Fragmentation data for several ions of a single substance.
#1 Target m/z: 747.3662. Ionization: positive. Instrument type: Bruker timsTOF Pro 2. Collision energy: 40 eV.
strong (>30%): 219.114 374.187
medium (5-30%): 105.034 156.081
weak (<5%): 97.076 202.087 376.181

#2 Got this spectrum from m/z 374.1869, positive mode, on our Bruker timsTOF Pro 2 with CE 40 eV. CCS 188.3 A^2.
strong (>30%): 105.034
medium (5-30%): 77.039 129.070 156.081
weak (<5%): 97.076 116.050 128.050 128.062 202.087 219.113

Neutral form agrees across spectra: 373.1795 from 747.3662 as [2M+H]+, 373.1796 from 374.1869 as [M+H]+.
Question: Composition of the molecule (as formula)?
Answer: C23H23N3O2
Question: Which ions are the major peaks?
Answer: from the [M+H]+ precursor, 156.081 C11H10N+, 129.070 C10H9+, 128.050 C9H6N+, 105.034 C7H5O+, 77.039 C6H5+
Question: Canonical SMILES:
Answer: N#Cc1ccc(C2(NC(=O)C3CCN(C(=O)c4ccccc4)C3)CCC2)cc1
